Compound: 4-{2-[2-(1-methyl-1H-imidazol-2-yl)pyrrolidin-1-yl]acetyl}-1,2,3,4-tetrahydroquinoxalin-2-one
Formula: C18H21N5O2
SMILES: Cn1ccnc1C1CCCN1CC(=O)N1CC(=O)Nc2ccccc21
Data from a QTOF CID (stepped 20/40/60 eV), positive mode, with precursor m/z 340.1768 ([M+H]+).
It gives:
big peaks [over 30%]	258.124 [C14H16N3O2+], 82.066 [C5H8N+]
mid-size peaks [5 to 30%]	340.178 [C18H22N5O2+], 164.119 [C9H14N3+], 133.053 [C6H5N4+], 83.063 [C4H7N2+]
small peaks [up to 5%]	161.071 [C9H9N2O+], 135.092 [C8H11N2+], 133.077 [C8H9N2+], 110.061 [C6H8NO+], 84.081 [C5H10N+]
